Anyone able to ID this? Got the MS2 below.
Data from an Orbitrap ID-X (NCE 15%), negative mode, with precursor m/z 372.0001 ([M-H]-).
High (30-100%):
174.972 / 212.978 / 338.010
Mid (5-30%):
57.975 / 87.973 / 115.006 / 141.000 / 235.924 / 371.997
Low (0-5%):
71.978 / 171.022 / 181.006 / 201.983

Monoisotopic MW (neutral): 373.0070. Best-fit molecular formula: C12H12ClN5O3S2. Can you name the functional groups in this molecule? amide; sulfonamide; benzene ring; pyrazole; aryl chloride. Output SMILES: Cn1ncc(Cl)c1C(=O)NC(=S)NNS(=O)(=O)c1ccccc1.
